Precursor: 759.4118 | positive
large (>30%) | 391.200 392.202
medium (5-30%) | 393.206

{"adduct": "[2M+Na]+", "formula": "C22H28N2O3", "precursor_ion": "C44H56N4NaO6+", "fragments": "391.200 C22H28N2NaO3+", "instrument": "Bruker timsTOF Pro 2", "collision_energy": "stepped 20/40/60 eV", "ccs": "274.1"}
